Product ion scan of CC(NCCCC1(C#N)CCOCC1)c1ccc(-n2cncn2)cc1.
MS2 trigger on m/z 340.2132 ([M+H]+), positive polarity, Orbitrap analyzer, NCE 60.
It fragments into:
172.087;100 "C10H10N3+" | 118.065;83 "C8H8N+" | 145.076;59 | 91.054;56 "C7H7+" | 117.057;27 "C8H7N+" | 157.063;21 "C9H7N3+" | 117.069;12 "C9H9+" | 130.065;10 "C9H8N+" | 103.054;7 "C8H7+" | 128.049;6 | 115.054;6 "C9H7+" | 146.060;5 | 155.060;4 "C10H7N2+" | 116.049;4 "C8H6N+" | 122.096;2 "C8H12N+" | 130.052;2
